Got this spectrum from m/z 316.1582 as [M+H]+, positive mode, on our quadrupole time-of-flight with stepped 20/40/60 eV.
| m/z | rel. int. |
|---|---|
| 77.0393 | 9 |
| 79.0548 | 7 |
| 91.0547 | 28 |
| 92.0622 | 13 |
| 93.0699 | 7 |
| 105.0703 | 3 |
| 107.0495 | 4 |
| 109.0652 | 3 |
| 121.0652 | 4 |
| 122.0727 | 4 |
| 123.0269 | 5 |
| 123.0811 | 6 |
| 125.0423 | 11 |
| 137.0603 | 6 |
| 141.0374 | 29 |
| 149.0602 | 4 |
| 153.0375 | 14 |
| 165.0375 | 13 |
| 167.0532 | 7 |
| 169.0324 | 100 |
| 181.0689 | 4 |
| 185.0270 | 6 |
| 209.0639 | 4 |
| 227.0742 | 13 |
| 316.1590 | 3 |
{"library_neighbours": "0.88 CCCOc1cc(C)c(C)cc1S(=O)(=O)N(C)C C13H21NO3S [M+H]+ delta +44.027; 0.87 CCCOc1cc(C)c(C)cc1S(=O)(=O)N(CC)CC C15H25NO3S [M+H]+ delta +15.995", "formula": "C15H25NO4S", "smiles": "S(=O)(=O)(NC(CC)CO)c1cc(C)c(C)cc1OCCC"}
